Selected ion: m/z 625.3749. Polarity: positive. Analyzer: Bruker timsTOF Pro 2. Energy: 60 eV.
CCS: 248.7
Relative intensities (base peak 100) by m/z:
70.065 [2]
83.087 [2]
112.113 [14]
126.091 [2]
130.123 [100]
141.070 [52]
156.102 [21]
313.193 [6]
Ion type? [2M+H]+. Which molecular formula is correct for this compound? C19H24N2O2. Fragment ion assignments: 156.102 C8H14NO2+, 141.070 C11H9+, 130.123 C7H16NO+. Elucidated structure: CC1(CO)CCN(C(=O)NCc2ccc3ccccc3c2)CC1. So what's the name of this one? 4-(hydroxymethyl)-4-methyl-N-[(naphthalen-2-yl)methyl]piperidine-1-carboxamide.
